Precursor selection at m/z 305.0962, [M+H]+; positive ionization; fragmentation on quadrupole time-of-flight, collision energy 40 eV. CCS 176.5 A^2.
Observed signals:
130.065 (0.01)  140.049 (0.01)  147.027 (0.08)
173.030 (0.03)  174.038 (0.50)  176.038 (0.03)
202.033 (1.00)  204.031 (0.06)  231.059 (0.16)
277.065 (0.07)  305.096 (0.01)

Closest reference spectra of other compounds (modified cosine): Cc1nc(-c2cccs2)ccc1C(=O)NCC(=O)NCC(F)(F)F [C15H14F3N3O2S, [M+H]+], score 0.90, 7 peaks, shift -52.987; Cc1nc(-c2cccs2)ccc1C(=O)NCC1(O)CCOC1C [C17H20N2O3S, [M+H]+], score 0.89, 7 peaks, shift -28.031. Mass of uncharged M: 304.0882. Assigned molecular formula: C15H16N2O3S. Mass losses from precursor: C2H4 (ethylene) to 277.065. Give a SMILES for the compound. CCOC(=O)CNC(=O)c1ccc(-c2cccs2)nc1C.
